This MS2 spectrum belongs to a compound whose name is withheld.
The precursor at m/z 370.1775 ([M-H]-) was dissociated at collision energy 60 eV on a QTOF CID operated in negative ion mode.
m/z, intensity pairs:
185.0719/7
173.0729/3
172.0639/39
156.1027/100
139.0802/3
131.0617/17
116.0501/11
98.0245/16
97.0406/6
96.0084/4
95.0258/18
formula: C20H25N3O4
smiles: Cc1ccc(-c2noc(CCC(=O)NC3CCCCCC3C(=O)O)n2)cc1
name: 2-{3-[3-(4-methylphenyl)-1,2,4-oxadiazol-5-yl]propanamido}cycloheptane-1-carboxylic acid
